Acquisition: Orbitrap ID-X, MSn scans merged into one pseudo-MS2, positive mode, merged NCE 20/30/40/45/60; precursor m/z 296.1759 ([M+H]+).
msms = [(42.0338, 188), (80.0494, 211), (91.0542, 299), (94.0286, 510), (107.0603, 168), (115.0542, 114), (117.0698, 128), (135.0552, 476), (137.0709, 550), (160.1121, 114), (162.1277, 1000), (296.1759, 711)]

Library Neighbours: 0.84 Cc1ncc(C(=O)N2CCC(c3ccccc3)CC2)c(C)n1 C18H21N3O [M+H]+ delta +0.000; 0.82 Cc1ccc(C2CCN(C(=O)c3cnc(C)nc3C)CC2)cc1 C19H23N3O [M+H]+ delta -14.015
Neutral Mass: 295.1685
Formula: C18H21N3O
Diagnostic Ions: 91.0542 = benzyl/tropylium
Rdbe: 10
Smiles: Cc1ncc(C(=O)N2CCC(Cc3ccccc3)C2)c(C)n1
